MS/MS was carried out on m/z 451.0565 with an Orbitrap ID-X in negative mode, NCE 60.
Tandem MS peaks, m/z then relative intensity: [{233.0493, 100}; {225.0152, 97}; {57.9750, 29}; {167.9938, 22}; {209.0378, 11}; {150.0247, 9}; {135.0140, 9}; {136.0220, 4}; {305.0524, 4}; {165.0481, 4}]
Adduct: [M-H]-
Formula: C18H20N4O4S3
Smiles: CCOC(=O)Cc1csc(NC(=O)CSc2nc3sc(C)c(C)c3c(=O)n2C)n1
